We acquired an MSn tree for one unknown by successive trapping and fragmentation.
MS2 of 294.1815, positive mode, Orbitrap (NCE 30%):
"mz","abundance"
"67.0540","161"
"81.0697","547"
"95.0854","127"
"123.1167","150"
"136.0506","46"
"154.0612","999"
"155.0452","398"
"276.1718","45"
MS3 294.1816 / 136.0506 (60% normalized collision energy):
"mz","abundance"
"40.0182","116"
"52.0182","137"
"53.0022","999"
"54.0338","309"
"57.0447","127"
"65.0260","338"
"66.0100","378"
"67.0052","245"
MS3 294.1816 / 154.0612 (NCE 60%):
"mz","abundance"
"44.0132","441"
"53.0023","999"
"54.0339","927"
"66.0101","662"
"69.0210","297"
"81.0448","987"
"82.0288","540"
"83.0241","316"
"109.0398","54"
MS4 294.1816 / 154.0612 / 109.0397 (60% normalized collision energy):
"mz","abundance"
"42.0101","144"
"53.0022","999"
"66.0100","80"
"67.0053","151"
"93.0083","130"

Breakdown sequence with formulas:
C15H24N3O3+, minus C9H18O2 gives C6H6N3O+
C15H24N3O3+, minus C9H16O gives C6H8N3O2+, minus CH3NO gives C5H5N2O+
PRECURSOR_TYPE: [M+H]+. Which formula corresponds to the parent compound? C15H23N3O3. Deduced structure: COc1ccc(C(=O)NC(CCO)C2CCCCC2)nn1.
